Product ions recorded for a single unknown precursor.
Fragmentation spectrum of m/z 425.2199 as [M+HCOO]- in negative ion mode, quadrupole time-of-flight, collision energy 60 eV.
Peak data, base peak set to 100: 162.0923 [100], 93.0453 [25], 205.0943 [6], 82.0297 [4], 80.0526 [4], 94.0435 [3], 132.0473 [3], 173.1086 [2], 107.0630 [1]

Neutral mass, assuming [M+HCOO]-: 425.2199 - 44.9982 = 380.2217 Da.
formula_candidates=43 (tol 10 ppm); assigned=C22H28N4O2; error=+1.2 ppm; rdbe=11
How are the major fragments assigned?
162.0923 C10H12NO-, loss of C13H17N3O3
93.0453 C5H5N2-, loss of C18H24N2O4
82.0297 C4H4NO-, loss of C19H25N3O3
Putative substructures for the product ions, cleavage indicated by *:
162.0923 *c1ccc(C(=O)NC(C)C)cc1
93.0453 *N(*)c1ccncc1
Output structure CC(C)NC(=O)c1ccc(C(=O)NCC2CCN(c3ccncc3)CC2)cc1, formula C22H28N4O2.
